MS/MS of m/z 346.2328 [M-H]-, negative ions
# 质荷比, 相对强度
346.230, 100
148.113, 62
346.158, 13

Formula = C20H33N3S
Groups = secondary amine, aniline nitrogen, benzene ring, piperidine
Smiles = CCCCc1ccc(NC(=S)NC2CC(C)(C)NC(C)(C)C2)cc1
Instrument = Orbitrap ID-X
Collision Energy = 20% (normalized)
